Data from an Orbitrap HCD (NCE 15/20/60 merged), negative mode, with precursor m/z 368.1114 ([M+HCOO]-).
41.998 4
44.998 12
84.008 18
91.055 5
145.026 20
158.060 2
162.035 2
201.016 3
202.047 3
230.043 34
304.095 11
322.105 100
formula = C17H16F3NO2
smiles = O=C(NCC(O)Cc1ccccc1)c1cccc(C(F)(F)F)c1
name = N-(2-hydroxy-3-phenylpropyl)-3-(trifluoromethyl)benzamide
